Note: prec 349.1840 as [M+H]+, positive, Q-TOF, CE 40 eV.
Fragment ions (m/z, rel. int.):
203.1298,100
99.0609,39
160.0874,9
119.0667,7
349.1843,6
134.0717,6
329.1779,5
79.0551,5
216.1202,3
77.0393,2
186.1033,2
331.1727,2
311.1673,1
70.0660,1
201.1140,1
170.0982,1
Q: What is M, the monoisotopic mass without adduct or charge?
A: 348.1762
Q: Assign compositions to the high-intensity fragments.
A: 160.0874 C9H10N3+; 119.0667 C6H9F2+; 99.0609 C6H8F+
Q: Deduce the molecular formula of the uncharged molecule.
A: C18H22F2N4O
Q: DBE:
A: 9
Q: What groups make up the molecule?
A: amide; benzene ring; piperazine; imidazole
Q: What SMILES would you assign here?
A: O=C(C1CCC(F)(F)CC1)N1CCN(c2nc3ccccc3[nH]2)CC1
